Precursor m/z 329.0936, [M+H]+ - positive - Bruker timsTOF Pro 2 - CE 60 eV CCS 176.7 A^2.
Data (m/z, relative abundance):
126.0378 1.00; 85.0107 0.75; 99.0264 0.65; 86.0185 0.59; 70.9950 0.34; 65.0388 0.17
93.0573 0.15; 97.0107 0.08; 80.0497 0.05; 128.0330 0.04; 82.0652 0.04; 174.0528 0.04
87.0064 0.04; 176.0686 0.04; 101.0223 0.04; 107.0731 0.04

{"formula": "C15H15F3N2OS", "smiles": "c1sc(CC(=O)Nc2ccc(C)c(C(F)(F)F)c2)nc1CC"}
